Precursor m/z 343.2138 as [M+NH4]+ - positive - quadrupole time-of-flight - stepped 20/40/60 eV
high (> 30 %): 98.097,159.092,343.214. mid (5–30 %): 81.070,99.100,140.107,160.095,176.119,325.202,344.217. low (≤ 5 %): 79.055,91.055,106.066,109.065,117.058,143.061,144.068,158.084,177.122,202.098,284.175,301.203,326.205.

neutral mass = 325.1790
precursor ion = C19H27N4O2+
formula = C19H23N3O2
smiles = CN1CCC2(CCN(Cc3cc(-c4ccccc4)on3)CC2)C1=O
